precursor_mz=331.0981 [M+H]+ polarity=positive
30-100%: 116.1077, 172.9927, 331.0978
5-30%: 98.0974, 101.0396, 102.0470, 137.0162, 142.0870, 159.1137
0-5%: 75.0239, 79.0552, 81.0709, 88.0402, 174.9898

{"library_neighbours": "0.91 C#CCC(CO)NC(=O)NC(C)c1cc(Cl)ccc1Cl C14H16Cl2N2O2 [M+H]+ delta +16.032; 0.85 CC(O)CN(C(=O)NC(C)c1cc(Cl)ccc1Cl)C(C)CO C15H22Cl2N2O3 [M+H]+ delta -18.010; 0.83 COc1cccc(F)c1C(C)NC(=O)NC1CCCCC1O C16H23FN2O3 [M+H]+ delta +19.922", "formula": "C15H20Cl2N2O2", "precursor_ion": "C15H21Cl2N2O2+", "fragments": "172.9927 C8H7Cl2+, 116.1077 C6H14NO+, 98.0974 C6H12N+", "smiles": "CC(NC(=O)N1CCCC(CO)C1)c1ccc(Cl)cc1Cl", "instrument": "Bruker timsTOF Pro 2", "collision_energy": "20/40/60 eV combined", "ccs": "174.2"}
